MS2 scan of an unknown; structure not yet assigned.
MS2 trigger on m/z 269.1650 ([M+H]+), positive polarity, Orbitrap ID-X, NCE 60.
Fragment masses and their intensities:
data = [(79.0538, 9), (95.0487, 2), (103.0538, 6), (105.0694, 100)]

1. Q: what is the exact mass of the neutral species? 268.1576
2. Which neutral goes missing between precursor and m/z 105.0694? C9H12N2O
3. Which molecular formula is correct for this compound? C17H20N2O
4. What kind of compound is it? Benzenoids / Benzene and substituted derivatives
5. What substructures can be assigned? urea; benzene ring
6. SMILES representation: c1ccc(CCNC(=O)NCCc2ccccc2)cc1
7. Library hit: 1,3-Diphenethylurea
